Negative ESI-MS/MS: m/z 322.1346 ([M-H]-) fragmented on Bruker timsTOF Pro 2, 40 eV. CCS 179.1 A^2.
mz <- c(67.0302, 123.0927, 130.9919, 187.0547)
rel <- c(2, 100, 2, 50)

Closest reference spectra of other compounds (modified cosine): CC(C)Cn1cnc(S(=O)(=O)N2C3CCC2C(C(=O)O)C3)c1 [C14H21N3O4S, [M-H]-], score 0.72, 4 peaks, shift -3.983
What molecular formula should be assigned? C14H21N5O2S
Precursor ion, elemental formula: C14H20N5O2S-
Exercise: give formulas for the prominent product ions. 187.0547 C7H11N2O2S-, 123.0927 C7H11N2-
Canonical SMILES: Cc1c(C2CC2)n[nH]c1NS(=O)(=O)c1cnn(C(C)(C)C)c1
